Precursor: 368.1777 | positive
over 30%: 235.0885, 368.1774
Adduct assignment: [M+H]+. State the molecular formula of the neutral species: C21H22FN3O2. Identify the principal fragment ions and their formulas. 235.0885 C12H12FN2O2+. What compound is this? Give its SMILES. CC1Cc2ccccc2N1CCNC(=O)c1cc2c(cc1F)NC(=O)CC2. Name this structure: 7-fluoro-N-[2-(2-methyl-2,3-dihydro-1H-indol-1-yl)ethyl]-2-oxo-1,2,3,4-tetrahydroquinoline-6-carboxamide. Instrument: Bruker timsTOF Pro 2. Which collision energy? 20 eV. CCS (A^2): 192.7.
